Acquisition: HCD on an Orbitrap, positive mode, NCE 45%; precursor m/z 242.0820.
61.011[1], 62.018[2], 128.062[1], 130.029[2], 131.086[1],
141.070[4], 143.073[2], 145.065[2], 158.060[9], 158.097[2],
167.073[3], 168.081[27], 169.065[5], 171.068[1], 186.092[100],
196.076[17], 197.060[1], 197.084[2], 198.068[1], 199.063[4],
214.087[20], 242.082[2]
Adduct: [M+H]+
Neutral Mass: 241.0739
Formula: C14H11NO3
Precursor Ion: C14H12NO3+
Groups: lactam, ketone, benzene ring
Smiles: C12=C(NC(=O)C1(C)C)c1ccccc1C(=O)C2=O
